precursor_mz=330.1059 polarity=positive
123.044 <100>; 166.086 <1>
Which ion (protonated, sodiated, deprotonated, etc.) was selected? [M+H]+. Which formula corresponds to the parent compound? C14H14F3N3O3. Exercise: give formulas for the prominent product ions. 123.044 C7H7O2+. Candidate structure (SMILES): Cc1cc(C(=O)NCCn2nc(C(F)(F)F)ccc2=O)c(C)o1. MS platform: Orbitrap ID-X. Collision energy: 30% (normalized).
